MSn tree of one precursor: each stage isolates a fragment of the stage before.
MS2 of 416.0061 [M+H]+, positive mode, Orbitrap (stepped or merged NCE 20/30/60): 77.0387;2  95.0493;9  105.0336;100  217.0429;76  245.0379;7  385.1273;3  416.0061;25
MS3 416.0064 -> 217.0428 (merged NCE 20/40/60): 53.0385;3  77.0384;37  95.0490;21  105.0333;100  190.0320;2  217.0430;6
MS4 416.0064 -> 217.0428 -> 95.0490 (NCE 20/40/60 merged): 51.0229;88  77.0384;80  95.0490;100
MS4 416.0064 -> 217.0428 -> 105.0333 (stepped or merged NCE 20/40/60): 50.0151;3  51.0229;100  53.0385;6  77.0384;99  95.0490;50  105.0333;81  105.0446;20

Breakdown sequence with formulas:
C18H15BrN3O2S+ -(C7H6BrNO)-> C11H9N2OS+ -(C4H4N2S)-> C7H5O+
Formula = C18H14BrN3O2S
Smiles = O=C(Cc1csc(NC(=O)c2ccccc2)n1)Nc1cccc(Br)c1
